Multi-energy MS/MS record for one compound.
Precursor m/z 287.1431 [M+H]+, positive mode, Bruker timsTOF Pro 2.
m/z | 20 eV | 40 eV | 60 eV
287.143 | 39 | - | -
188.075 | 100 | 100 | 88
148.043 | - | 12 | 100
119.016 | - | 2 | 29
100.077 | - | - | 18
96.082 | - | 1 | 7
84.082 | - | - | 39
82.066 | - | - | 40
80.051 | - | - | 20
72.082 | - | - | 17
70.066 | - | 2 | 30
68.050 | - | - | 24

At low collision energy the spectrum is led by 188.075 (C8H14NO2S+); at high energy, 148.043 (C5H10NO2S+) takes over.
- Interpreted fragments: 188.075 C8H14NO2S+, 148.043 C5H10NO2S+, 119.016 C4H7O2S+, 100.077 C5H10NO+, 84.082 C5H10N+, 82.066 C5H8N+, 80.051 C5H6N+, 72.082 C4H10N+
- Empirical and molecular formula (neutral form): C13H22N2O3S
- So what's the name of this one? 3-{[2-oxo-2-(pyrrolidin-1-yl)ethyl](prop-2-en-1-yl)amino}-1lambda6-thiolane-1,1-dione
- Top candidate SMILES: C=CCN(CC(=O)N1CCCC1)C1CCS(=O)(=O)C1
